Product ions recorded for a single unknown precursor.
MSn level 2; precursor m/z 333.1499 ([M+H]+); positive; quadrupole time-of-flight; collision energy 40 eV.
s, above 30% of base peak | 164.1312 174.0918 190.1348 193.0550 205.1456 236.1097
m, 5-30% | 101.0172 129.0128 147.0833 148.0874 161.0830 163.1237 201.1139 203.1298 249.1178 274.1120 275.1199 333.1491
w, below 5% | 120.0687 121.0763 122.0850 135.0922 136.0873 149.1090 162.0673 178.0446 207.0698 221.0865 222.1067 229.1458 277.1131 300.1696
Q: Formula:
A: C15H20N6OS
Q: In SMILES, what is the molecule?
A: CCCCc1c(C)nc2nc(SCc3nnc(C)o3)nn2c1C
Q: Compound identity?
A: 2-[({6-butyl-5,7-dimethyl-[1,2,4]triazolo[1,5-a]pyrimidin-2-yl}sulfanyl)methyl]-5-methyl-1,3,4-oxadiazole
